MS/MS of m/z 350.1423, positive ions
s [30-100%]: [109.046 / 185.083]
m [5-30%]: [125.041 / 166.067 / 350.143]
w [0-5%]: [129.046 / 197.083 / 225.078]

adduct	[M+H]+
formula	C19H16FN5O
fragments	185.083 C10H9N4+, 166.067 C9H9FNO+, 109.046 C7H6F+
diagnostic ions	109.046 = fluorobenzyl
smiles	Cc1nnc(-c2cccc(C#N)c2)n1CC(=O)NCc1ccccc1F
instrument	Bruker timsTOF Pro 2
collision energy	40 eV
ccs	193.2
